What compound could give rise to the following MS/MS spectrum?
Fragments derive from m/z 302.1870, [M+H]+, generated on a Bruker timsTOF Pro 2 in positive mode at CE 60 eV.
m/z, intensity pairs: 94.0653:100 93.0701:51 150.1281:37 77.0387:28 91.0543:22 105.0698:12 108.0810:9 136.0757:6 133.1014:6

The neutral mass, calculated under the [M+H]+ assumption, is 302.1870 - 1.0073 = 301.1797 Da.
Taking C17H23N3O2 from the 15 candidates at 10 ppm (+2.3 ppm error, RDBE 8).
Reading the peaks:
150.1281 C10H16N+, loss of C7H8N2O2
136.0757 C8H10NO+, loss of C9H14N2O
133.1014 C10H13+, loss of C7H11N3O2
108.0810 C7H10N+, loss of C10H14N2O2
Fragment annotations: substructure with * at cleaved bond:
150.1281 *NC12CC3CC(CC(*)(C3)C1)C2
133.1014 *C12CC3CC(C1)CC(*)(C3)C2
In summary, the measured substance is CC(=O)NC12CC3CC(C1)CC(c1nc(C4CC4)no1)(C3)C2, of composition C17H23N3O2.
Closely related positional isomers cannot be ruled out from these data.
